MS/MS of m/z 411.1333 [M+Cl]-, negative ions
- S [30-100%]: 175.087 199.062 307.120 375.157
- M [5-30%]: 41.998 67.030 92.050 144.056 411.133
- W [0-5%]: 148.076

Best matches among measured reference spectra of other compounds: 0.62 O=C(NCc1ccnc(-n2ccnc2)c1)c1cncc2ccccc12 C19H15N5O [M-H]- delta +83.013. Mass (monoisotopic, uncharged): 376.1648. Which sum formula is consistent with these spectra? C20H20N6O2. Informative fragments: 41.998 = cyanate. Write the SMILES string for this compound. c1c(NC(=O)NCc2cccnc2-n2ccnc2)cccc1C(=O)NC1CC1. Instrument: Orbitrap ID-X. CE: NCE 20/30/60 merged.
